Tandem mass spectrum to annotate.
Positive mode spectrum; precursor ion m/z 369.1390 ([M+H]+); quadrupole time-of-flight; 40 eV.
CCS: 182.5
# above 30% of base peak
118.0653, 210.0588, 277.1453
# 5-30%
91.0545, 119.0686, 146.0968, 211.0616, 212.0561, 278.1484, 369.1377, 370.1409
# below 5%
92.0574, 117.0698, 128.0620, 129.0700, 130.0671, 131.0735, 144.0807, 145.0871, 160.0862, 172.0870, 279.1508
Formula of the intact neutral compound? C19H20N4O2S. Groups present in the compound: aniline nitrogen; sulfonamide; benzene ring; pyrimidine. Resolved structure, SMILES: Cc1ccc2ncnc(NCc3cccc(N4CCCS4(=O)=O)c3)c2c1.
